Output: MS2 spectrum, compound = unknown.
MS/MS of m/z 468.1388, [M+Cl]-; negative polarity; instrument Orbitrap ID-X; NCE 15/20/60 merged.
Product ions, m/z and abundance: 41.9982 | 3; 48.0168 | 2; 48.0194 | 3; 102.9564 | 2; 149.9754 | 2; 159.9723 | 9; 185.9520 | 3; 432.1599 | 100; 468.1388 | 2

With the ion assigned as [M+Cl]-, the free molecule has mass 468.1388 - 34.9694 = 433.1694.
Mass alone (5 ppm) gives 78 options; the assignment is C23H29Cl2N3O, error +1.5 ppm, RDBE 10.
With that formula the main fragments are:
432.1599 C23H28Cl2N3O-, loss of hydrogen chloride (ClH)
185.9520 C7H2Cl2NO-, loss of C16H27ClN2
159.9723 C6H4Cl2N-, loss of C17H25ClN2O
41.9982 CNO-, loss of C22H29Cl3N2; cyanate
Pretty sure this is NAcM-OPT, C23H29Cl2N3O, SMILES CCCCN1CCC(N(Cc2ccccc2)C(=O)Nc2ccc(Cl)c(Cl)c2)CC1.
